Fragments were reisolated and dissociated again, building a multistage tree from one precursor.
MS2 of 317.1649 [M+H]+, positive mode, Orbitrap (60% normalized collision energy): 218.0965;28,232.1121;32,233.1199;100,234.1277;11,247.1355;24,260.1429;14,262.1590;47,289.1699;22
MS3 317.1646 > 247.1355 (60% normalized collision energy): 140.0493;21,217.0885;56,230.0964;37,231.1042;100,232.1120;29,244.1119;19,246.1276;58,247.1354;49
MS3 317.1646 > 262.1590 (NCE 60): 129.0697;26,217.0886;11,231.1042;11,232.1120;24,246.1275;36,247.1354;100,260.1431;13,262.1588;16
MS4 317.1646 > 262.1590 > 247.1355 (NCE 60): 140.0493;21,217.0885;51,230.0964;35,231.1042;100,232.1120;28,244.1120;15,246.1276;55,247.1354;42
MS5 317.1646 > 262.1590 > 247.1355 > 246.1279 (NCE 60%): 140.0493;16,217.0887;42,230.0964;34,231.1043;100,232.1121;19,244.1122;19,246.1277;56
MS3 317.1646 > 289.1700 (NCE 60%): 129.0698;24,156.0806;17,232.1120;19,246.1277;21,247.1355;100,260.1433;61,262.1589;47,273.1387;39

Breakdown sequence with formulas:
C21H21N2O+ -(C2HNO)-> C19H20N+ -(CH3)-> C18H17N+ -(H)-> C18H16N+
C21H21N2O+ -(CO)-> C20H21N2+
Give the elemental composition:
C21H20N2O
SMILES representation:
c1cccc2nc(-c3ccc(C)cc3C)cc(C(=O)NC3CC3)c12
Proposed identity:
N-cyclopropyl-2-(2,4-dimethylphenyl)quinoline-4-carboxamide
